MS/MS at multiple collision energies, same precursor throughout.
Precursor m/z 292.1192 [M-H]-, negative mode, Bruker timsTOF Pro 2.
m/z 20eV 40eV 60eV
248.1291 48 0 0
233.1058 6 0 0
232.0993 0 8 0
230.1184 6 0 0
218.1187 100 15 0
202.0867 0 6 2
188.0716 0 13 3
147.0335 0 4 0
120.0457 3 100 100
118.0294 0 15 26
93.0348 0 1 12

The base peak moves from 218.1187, C13H16NO2-, at the lowest energy to 120.0457, C7H6NO-, at the highest.
{"formula": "C15H19NO5", "smiles": "COc1ccc(C(NC(=O)C2CCCOC2)C(=O)O)cc1"}
